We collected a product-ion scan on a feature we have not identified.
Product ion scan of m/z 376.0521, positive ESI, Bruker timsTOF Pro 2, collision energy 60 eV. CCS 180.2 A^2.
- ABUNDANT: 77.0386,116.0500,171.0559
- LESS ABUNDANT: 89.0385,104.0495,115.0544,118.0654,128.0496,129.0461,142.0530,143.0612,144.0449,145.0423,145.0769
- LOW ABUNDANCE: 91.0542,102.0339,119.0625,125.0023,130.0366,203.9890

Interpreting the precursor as [M+H]+ gives M = 376.0521 - 1.0073, i.e. 375.0448 Da.
165 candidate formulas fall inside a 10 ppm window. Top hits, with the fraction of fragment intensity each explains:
C12H11F2N5O5S -0.2 ppm, 100%
C14H8F2N7O2P +0.8 ppm, 100%
C17H14ClN3O3S +1.0 ppm, 100%
Fragment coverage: C17H14ClN3O3S equals C12H11F2N5O5S. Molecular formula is C17H14ClN3O3S (+1.0 ppm, RDBE 12).
Taking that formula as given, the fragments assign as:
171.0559 C10H7N2O+, loss of C7H8ClNO2S
145.0769 C9H9N2+, loss of C8H6ClNO3S
143.0612 C9H7N2+, loss of C8H8ClNO3S
128.0496 C9H6N+, loss of C8H9ClN2O3S
77.0386 C6H5+, loss of C11H10ClN3O3S; phenyl
Here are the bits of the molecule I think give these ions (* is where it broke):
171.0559 *C(=O)c1cnn(-c2ccccc2)c1
145.0769 *c1cnn(-c2ccccc2)c1
143.0612 *c1cnn(-c2ccccc2)c1
77.0386 *c1ccccc1
Identification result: N-(4-chloro-3-methanesulfonylphenyl)-1-phenyl-1H-pyrazole-4-carboxamide (C17H14ClN3O3S) with SMILES CS(=O)(=O)c1cc(NC(=O)c2cnn(-c3ccccc3)c2)ccc1Cl.
